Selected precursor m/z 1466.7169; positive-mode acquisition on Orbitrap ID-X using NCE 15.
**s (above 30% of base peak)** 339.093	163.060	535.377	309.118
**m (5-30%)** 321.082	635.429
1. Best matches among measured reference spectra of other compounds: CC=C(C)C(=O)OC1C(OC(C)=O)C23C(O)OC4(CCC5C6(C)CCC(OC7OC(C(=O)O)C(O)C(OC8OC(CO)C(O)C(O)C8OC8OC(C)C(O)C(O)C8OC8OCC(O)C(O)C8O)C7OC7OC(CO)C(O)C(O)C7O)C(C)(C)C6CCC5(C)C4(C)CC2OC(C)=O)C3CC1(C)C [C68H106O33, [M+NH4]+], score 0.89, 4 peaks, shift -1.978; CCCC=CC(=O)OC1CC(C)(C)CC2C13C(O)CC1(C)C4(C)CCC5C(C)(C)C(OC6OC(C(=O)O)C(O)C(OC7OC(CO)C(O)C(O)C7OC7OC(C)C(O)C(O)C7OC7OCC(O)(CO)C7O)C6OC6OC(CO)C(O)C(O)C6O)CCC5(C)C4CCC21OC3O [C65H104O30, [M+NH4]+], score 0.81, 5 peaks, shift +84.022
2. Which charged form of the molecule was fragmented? [M+NH4]+
3. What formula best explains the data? C69H108O32
4. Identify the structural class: Terpene glycosides
5. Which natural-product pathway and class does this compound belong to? Terpenoids / Triterpenoids / Oleanane triterpenoids
6. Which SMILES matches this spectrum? CC=C(C)C(=O)OC1C(OC(=O)C(C)=CC)C23C(O)CC4(C)C5(C)CCC6C(C)(C)C(OC7OC(C(=O)O)C(O)C(OC8OC(CO)C(O)C(O)C8OC8OC(C)C(O)C(O)C8OC8OCC(O)C(O)C8O)C7OC7OC(CO)C(O)C(O)C7O)CCC6(C)C5CCC4(OC2O)C3CC1(C)C
